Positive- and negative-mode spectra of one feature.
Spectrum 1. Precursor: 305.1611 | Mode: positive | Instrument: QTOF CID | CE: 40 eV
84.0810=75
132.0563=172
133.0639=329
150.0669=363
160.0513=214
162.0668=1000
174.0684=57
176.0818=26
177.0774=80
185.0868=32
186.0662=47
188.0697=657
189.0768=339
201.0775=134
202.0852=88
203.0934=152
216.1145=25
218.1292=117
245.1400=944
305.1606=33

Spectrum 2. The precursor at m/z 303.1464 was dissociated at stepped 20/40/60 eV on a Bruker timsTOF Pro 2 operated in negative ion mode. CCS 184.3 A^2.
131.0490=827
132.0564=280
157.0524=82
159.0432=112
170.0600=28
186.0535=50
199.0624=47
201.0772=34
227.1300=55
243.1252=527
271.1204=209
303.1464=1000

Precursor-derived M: 304.1538 from 305.1611 as [M+H]+; 304.1537 from 303.1464 as [M-H]-.
FORMULA: C15H20N4O3
FRAGMENTS: from the [M+H]+ precursor, 203.0934 C10H11N4O+, 177.0774 C8H9N4O+, 162.0668 C8H8N3O+, 160.0513 C8H6N3O+, 132.0563 C7H6N3+
NAME: methyl 4-methyl-2-({3-methyl-2H-pyrazolo[3,4-b]pyridin-5-yl}formamido)pentanoate
SMILES: COC(=O)C(CC(C)C)NC(=O)c1cnc2n[nH]c(C)c2c1
